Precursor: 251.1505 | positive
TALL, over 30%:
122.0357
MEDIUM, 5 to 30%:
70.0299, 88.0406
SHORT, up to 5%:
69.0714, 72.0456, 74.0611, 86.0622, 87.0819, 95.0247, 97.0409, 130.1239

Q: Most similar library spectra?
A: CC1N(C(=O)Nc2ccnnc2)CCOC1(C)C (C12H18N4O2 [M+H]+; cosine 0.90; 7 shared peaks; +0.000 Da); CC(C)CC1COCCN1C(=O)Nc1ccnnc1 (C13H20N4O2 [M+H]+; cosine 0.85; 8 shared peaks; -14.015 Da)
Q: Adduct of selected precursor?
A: [M+H]+
Q: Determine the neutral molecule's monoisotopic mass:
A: 250.1430
Q: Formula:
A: C12H18N4O2
Q: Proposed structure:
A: CC(C)C1CN(C(=O)Nc2ccnnc2)CCO1
Q: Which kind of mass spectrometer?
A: Bruker timsTOF Pro 2
Q: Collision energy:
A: 40 eV
Q: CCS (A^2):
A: 165.0
